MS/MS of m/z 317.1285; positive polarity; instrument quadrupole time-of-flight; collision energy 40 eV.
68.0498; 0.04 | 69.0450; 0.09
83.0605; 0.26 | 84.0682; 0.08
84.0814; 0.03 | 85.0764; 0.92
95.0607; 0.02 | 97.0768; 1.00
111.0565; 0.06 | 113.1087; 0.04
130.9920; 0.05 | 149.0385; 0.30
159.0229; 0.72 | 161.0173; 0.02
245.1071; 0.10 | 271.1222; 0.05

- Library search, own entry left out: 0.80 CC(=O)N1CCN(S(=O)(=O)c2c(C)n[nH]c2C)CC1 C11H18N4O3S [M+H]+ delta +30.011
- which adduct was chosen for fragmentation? [M+H]+
- Suggest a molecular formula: C12H20N4O4S
- Fragment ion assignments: 159.0229 C5H7N2O2S+, 97.0768 C5H9N2+, 85.0764 C4H9N2+
- What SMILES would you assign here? CCn1cc(S(=O)(=O)N2CCN(C(=O)C(C)O)CC2)cn1
- Compound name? 1-{4-[(1-ethyl-1H-pyrazol-4-yl)sulfonyl]piperazin-1-yl}-2-hydroxypropan-1-one
